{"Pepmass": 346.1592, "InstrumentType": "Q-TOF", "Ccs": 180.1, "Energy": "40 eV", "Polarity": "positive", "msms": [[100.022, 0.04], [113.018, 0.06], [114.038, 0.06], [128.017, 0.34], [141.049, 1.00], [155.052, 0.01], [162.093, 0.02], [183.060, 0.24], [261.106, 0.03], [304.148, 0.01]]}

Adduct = [M+H]+
Precursor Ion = C18H24N3O2S+
Fragments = 261.106 C14H17N2OS+, 183.060 C8H11N2OS+, 141.049 C6H9N2S+, 113.018 C4H5N2S+, 100.022 C4H6NS+
Formula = C18H23N3O2S
Groups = amide, tertiary amine, benzene ring, thiazole
Smiles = CCN(C(C)=O)c1nc(CN2CCOc3ccc(C)cc3C2)cs1
